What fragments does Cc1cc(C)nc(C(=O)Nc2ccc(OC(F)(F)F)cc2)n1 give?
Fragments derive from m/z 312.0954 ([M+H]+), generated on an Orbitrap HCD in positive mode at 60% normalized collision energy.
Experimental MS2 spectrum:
Minor [0-5%]: 42.034; 80.049; 294.085 | Intermediate [5-30%]: 66.033; 67.029; 107.060 | Dominant [30-100%]: 125.070
